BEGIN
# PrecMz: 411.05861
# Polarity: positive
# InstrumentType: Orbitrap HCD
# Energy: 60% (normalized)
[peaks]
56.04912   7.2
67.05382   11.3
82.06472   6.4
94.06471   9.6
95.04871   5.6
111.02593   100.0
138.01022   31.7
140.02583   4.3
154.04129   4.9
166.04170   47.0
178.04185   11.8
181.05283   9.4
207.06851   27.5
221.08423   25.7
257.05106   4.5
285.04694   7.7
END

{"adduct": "[M+H]+", "formula": "C18H19ClN2O3S2", "precursor_ion": "C18H20ClN2O3S2+", "fragments": "221.08423 C12H14ClN2+; 207.06851 C11H12ClN2+; 181.05283 C9H10ClN2+; 178.04185 C10H9ClN+; 166.04170 C9H9ClN+; 138.01022 C7H5ClN+; 111.02593 C6H7S+; 56.04912 C3H6N+", "groups": "lactam, sulfone, tertiary amine, benzene ring, piperazine, thiophene, aryl chloride", "smiles": "O=C1CN(CCc2cccs2)C2CS(=O)(=O)CC2N1c1ccc(Cl)cc1"}
